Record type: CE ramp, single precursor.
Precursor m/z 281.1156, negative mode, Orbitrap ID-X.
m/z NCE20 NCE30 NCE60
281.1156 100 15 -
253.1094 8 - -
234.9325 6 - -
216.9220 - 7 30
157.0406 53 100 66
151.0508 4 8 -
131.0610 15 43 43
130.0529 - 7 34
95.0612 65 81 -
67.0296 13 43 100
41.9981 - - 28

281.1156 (C14H13N6O-) is most intense at low collision energy but is overtaken by 67.0296 (C3H3N2-) at high collision energy.
Which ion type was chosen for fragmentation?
[M-H]-
Proposed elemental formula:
C14H14N6O
In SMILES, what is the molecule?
c1cc(NC(=O)c2cnn(CC)c2)ccc1-n1ccnn1
Proposed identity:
1-ethyl-N-[4-(1H-1,2,3-triazol-1-yl)phenyl]-1H-pyrazole-4-carboxamide
